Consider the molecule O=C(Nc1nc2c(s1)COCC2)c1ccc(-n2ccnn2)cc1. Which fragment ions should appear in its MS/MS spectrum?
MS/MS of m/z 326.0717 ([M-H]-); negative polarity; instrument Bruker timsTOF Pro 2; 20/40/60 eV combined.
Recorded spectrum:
116.051(10)
125.018(7)
144.033(15)
150.997(14)
184.052(23)
228.036(7)
234.068(6)
268.055(21)
296.061(100)
326.072(26)
